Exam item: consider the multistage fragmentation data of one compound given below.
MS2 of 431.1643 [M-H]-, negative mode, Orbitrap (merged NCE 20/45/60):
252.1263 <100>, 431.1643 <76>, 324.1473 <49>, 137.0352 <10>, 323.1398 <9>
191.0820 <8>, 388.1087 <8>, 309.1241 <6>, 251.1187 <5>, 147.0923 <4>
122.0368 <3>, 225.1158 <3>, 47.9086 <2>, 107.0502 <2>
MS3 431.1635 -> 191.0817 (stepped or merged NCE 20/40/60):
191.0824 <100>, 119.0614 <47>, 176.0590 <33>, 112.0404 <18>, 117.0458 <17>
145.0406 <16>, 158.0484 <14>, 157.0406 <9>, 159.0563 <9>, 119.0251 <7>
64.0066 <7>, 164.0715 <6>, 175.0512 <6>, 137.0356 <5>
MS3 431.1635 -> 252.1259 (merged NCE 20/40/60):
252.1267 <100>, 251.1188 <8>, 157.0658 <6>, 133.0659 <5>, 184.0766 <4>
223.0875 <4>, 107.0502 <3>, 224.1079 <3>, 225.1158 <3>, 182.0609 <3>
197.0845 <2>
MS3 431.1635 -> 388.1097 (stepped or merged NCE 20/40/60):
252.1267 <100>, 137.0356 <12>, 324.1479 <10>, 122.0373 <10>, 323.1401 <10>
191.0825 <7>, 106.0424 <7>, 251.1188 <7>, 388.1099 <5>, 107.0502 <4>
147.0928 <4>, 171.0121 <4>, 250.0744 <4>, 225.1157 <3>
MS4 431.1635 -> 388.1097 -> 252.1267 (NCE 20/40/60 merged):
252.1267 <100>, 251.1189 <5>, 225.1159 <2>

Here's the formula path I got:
C22H27N2O5S- -(C12H16O3S)-> C10H11N2O2-
C22H27N2O5S- -(C3H7)-> C19H20N2O5S-
FORMULA: C22H28N2O5S
SMILES: CCCOc1ccc(S(=O)(=O)Nc2ccc3c(c2)N(C(=O)COC)CCC3)cc1C
